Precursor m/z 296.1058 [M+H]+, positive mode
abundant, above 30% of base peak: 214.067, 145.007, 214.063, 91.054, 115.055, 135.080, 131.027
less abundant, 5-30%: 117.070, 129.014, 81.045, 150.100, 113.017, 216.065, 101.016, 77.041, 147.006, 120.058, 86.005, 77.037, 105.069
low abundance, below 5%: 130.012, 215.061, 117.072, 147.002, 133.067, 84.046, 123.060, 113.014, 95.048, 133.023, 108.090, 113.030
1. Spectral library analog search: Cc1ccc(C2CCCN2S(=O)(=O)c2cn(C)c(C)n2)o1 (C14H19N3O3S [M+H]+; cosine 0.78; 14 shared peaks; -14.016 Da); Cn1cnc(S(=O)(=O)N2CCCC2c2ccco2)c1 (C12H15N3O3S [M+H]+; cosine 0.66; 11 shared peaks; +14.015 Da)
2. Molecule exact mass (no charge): 295.0991
3. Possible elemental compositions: C8H18ClN7OS (+1.1 ppm), C13H17N3O3S (-1.8 ppm), C9H13N9OS (+7.3 ppm); 34 CHNOPSFCl formulas within 10 ppm
4. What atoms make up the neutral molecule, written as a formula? C13H17N3O3S
5. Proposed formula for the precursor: C13H18N3O3S+
6. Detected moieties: sulfonamide, pyrrolidine, furan, imidazole
7. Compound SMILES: c1nc(S(=O)(=O)N2CCCC2c2ccc(C)o2)cn1C
8. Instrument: Bruker timsTOF Pro 2
9. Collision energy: stepped 20/40/60 eV
10. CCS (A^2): 232.5
